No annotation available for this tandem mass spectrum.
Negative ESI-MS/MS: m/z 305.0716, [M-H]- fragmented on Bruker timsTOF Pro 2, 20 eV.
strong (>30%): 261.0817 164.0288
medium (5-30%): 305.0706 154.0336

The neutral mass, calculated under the [M-H]- assumption, is 305.0716 + 1.0073 = 306.0789 Da.
The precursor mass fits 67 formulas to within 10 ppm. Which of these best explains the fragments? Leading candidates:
C7H13F3N4O6 +0.5 ppm, 100%
C13H14N4O3S +0.7 ppm, 100%
C8H17F2N2O6P -1.2 ppm, 100%
C8H9F3N8O2 -3.9 ppm, 100%
C10H12F2N4O5 +4.2 ppm, 100%
Candidates C13H14N4O3S and C7H13F3N4O6 share identical fragment coverage; final call C13H14N4O3S (+0.7 ppm, RDBE 9).
Fragments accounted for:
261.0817 C12H13N4OS-, loss of carbon dioxide (CO2)
164.0288 C7H6N3S-, loss of C6H7NO3
These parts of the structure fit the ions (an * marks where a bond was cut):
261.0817 *C1CCCN1C(=O)c1cnc(-c2cnn(C)c2)s1
164.0288 *c1cnc(-c2cnn(C)c2)s1
This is 1-[2-(1-methyl-1H-pyrazol-4-yl)-1,3-thiazole-5-carbonyl]pyrrolidine-2-carboxylic acid (C13H14N4O3S): Cn1cc(-c2ncc(C(=O)N3CCCC3C(=O)O)s2)cn1
Exact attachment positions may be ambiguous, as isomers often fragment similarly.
